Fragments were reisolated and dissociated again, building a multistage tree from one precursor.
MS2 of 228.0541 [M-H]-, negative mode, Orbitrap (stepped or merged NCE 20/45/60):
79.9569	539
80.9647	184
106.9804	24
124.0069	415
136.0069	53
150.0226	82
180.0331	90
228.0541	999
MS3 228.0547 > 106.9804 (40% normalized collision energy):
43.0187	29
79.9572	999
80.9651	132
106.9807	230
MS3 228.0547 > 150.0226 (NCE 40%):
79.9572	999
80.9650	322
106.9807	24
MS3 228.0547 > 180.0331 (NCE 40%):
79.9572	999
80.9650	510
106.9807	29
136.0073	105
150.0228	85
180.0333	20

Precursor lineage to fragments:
C6H14NO6S- -(C4H11NO3)-> C2H3O3S-
C6H14NO6S- -(C2H6O3)-> C4H8NO3S-
C6H14NO6S- -(CH4O2)-> C5H10NO4S-
Question: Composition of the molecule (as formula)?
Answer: C6H15NO6S
Question: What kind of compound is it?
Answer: Organic sulfonic acids and derivatives / Organosulfonic acids and derivatives
Question: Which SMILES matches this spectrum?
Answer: O=S(=O)(O)CCNC(CO)(CO)CO
Question: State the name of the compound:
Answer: TES
